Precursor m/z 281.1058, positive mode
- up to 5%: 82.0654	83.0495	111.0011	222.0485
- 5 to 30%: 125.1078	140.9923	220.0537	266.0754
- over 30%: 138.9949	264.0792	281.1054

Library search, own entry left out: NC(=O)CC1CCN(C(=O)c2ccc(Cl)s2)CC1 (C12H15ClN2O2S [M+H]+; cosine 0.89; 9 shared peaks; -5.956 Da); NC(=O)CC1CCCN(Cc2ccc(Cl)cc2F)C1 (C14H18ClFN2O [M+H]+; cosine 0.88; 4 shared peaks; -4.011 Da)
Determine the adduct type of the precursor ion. [M+H]+
Elemental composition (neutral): C14H17ClN2O2
Losses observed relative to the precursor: H3N (ammonia) to 264.0792
Name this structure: 2-[1-(3-chlorobenzoyl)piperidin-4-yl]acetamide
Molecular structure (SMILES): NC(=O)CC1CCN(C(=O)c2cccc(Cl)c2)CC1
Which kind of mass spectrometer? Bruker timsTOF Pro 2
CE: 20 eV
Collision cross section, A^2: 164.3
